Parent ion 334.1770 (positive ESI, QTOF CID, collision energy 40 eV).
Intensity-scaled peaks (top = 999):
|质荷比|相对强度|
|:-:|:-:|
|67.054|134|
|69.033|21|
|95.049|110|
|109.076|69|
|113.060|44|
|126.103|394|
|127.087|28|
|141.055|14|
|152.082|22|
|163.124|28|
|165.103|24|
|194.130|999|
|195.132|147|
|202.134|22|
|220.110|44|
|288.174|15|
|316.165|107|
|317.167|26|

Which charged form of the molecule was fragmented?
[M+H]+
What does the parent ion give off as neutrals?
H2O (water) to 316.165
Formula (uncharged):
C17H23N3O4
Inferred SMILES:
O=C(O)C1CCC(C(=O)N2CCCC(c3noc(C4CC4)n3)C2)C1
What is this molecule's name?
rac-(1R,3S)-3-[3-(5-cyclopropyl-1,2,4-oxadiazol-3-yl)piperidine-1-carbonyl]cyclopentane-1-carboxylic acid
